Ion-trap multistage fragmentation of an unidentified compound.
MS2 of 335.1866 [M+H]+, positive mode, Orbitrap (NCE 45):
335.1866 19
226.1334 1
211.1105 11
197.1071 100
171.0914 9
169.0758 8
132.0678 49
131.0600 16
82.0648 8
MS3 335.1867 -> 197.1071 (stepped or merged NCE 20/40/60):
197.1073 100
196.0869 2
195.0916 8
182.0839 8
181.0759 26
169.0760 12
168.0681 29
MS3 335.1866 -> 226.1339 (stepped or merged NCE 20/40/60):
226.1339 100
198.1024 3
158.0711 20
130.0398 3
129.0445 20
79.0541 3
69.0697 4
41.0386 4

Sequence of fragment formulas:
C20H23N4O+ -(C7H10N2O)-> C13H13N2+
C20H23N4O+ -(C6H7NO)-> C14H16N3+
Determine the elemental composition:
C20H22N4O
Suggested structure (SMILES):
Cn1ccc(CN2CCC(c3ccc4cccnc4n3)CC2)cc1=O
